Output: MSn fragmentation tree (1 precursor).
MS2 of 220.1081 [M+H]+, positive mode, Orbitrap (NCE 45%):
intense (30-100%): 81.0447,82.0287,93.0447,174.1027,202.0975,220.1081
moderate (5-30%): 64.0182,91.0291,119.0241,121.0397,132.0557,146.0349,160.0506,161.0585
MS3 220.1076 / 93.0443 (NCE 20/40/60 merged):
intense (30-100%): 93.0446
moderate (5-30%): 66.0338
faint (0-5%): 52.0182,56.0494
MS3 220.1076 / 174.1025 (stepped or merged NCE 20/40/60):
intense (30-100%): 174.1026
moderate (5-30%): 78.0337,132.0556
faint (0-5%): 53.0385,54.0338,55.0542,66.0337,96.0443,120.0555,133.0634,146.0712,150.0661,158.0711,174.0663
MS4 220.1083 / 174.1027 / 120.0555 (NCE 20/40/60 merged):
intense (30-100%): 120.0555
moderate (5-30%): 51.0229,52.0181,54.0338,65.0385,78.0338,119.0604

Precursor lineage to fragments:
C11H14N3O2+, minus CH2O2 gives C10H12N3+, minus C4H6 gives C6H6N3+
FORMULA	C11H13N3O2
SMILES	CC(C)Cc1nnc2c(C(=O)O)cccn12
